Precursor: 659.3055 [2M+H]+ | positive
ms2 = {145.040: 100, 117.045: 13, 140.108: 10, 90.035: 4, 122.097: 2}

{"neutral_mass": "329.1488", "formula": "C16H19N5O3", "rdbe": "10", "smiles": "O=C(O)CCC1CCCCN1C(=O)c1cccc(-n2cnnn2)c1", "instrument": "Bruker timsTOF Pro 2", "collision_energy": "60 eV", "ccs": "242.7"}
